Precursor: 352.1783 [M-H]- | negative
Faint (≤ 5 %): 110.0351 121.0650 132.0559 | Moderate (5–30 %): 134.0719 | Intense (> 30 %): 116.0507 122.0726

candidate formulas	C10H25FN9O2P (+0.8 ppm), C19H23N5O2 (+1.1 ppm), C16H24FN5O3 (-2.1 ppm); 34 CHNOPSFCl formulas within 10 ppm
formula	C19H23N5O2
precursor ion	C19H22N5O2-
smiles	CCn1c(C(=O)NCC2CCOC2c2nnc(C)[nH]2)cc2ccccc21
name	1-ethyl-N-{[(2S,3S)-2-(5-methyl-4H-1,2,4-triazol-3-yl)oxolan-3-yl]methyl}-1H-indole-2-carboxamide
instrument	Bruker timsTOF Pro 2
collision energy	60 eV
ccs	189.8
